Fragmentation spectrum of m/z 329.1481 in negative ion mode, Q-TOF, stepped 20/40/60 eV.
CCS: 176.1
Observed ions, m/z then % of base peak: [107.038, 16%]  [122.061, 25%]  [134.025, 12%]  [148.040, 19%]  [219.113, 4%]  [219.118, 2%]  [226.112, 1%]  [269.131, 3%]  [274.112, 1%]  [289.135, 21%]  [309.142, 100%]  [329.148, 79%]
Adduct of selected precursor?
[M-H]-
Formula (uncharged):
C16H21F3N2O2
Deduced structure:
COc1cccc(NC(=O)CN2CCC(C(F)(F)F)C2(C)C)c1
